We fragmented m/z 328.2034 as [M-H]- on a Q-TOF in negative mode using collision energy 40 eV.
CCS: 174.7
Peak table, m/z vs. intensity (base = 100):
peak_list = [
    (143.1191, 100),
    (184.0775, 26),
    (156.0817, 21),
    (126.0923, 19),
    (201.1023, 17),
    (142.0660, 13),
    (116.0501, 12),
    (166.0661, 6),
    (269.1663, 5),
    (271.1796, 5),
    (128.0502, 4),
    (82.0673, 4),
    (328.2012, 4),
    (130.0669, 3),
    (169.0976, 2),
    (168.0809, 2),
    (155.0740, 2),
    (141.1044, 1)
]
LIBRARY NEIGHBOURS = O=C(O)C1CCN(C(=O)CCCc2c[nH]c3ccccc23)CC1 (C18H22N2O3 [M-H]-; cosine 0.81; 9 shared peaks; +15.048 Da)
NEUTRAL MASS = 329.2103
FORMULA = C19H27N3O2
SMILES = CNC(=O)C(CC(C)C)NC(=O)CCCc1c[nH]c2ccccc12
